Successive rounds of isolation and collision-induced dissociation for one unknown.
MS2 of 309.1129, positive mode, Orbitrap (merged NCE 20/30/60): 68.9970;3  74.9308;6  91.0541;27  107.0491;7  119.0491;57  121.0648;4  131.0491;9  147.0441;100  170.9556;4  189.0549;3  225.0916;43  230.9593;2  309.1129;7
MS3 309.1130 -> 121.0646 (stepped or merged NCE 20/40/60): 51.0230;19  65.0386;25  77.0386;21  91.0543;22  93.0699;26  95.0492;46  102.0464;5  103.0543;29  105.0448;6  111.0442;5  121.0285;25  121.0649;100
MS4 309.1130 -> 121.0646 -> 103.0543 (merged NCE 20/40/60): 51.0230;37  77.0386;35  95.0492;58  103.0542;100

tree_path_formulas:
C19H17O4+ -(C11H8O3)-> C8H9O+ -(H2O)-> C8H7+
Q: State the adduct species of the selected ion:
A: [M+H]+
Q: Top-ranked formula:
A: C19H16O4
Q: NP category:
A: Shikimates and Phenylpropanoids > Diarylheptanoids
Q: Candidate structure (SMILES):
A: O=C(C=Cc1ccc(O)cc1)CC(=O)C=Cc1ccc(O)cc1
Q: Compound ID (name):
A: Bisdemethoxycurcumin
Q: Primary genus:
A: Curcuma
